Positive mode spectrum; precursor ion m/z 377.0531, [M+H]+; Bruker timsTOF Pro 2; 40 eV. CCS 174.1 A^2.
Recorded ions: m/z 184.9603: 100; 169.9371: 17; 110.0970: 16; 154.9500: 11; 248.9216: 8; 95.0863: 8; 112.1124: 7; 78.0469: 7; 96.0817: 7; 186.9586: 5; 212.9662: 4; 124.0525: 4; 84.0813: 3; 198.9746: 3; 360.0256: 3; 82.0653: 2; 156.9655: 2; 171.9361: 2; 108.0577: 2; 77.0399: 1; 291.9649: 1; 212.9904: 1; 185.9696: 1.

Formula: C14H21BrN2O3S
Smiles: COc1ccc(Br)c(S(=O)(=O)N2CCCCC2C(C)N)c1
